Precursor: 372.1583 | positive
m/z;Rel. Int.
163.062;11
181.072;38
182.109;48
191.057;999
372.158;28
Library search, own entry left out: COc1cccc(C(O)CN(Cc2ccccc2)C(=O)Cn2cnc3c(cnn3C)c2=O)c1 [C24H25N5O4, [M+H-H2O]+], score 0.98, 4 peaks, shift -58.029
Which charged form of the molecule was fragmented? [M+H]+
Formula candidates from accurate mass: C17H18FN7O2 (+1.1 ppm), C22H23F2NS (-2.4 ppm), C20H17N7O (+4.2 ppm); 38 CHNOPSFCl formulas within 5 ppm
What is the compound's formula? C17H18FN7O2
Ion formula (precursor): C17H19FN7O2+
Substructures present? amide, pyridine, piperazine, pyrazole, pyrimidine, aryl fluoride
Structural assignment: Cn1ncc2c(=O)n(CC(=O)N3CCN(c4cncc(F)c4)CC3)cnc21
Which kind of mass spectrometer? Orbitrap ID-X
Collision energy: 20% (normalized)
